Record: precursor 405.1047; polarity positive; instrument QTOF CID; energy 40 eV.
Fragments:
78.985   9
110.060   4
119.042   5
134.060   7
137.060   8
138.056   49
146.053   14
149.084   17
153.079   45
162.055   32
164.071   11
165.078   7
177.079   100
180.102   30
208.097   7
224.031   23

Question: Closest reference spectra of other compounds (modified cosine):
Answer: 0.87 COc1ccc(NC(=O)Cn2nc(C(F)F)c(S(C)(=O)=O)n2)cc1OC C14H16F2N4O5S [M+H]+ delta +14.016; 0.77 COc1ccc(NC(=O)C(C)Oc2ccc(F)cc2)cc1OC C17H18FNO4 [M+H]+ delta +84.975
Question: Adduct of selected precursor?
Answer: [M+H]+
Question: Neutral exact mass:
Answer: 404.0966
Question: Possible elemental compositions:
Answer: C15H18F2N4O5S (+2.0 ppm), C13H15F3N8O2S (-4.1 ppm), C12H16F4N4O7 (+4.7 ppm), C11H19F6N2O5P (+9.5 ppm); 218 CHNOPSFCl formulas within 10 ppm
Question: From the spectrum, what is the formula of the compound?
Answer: C15H18F2N4O5S
Question: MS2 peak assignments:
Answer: 208.097 C11H14NO3+; 180.102 C10H14NO2+; 164.071 C9H10NO2+; 162.055 C9H8NO2+; 146.053 C5H6F2N3+; 137.060 C8H9O2+; 134.060 C8H8NO+; 78.985 CH3O2S+
Question: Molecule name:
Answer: 2-[4-(difluoromethyl)-5-methanesulfonyl-2H-1,2,3-triazol-2-yl]-N-(3,4-dimethoxyphenyl)propanamide
Question: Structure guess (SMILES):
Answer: COc1ccc(NC(=O)C(C)n2nc(C(F)F)c(S(C)(=O)=O)n2)cc1OC
